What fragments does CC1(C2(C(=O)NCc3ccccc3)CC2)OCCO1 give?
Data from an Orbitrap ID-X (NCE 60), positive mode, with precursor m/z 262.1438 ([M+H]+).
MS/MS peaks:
MAJOR [above 30% of base peak]: 91.054 [C7H7+],87.044 [C4H7O2+]. MODERATE [5-30%]: 43.018 [C2H3O+],69.033 [C4H5O+]. MINOR [below 5%]: 45.033 [C2H5O+].
